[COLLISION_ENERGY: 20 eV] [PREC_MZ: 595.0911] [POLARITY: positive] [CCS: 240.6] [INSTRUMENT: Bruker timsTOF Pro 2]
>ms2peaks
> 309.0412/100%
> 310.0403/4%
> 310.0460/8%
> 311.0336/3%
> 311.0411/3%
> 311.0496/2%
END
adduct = [2M+Na]+
formula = C12H14O6S
